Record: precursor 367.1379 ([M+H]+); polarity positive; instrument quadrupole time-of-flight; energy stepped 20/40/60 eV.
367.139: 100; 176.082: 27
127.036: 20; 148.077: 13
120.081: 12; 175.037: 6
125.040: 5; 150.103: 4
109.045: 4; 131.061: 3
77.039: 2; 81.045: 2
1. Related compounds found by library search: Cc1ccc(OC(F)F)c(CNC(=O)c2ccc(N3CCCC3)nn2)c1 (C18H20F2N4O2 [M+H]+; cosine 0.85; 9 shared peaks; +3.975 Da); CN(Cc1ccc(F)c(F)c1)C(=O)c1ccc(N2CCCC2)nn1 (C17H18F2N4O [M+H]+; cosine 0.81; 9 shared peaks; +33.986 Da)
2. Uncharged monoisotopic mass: 366.1304
3. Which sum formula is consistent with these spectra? C17H17F3N4O2
4. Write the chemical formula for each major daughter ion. 176.082 C9H10N3O+; 175.037 C8H6F3O+; 150.103 C8H12N3+; 127.036 C7H5F2+; 125.040 C7H6FO+; 109.045 C7H6F+
5. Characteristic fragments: 109.045 = fluorobenzyl
6. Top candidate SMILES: O=C(NCc1c(F)cccc1OC(F)F)c1ccc(N2CCCC2)nn1
7. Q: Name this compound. N-{[2-(difluoromethoxy)-6-fluorophenyl]methyl}-6-(pyrrolidin-1-yl)pyridazine-3-carboxamide
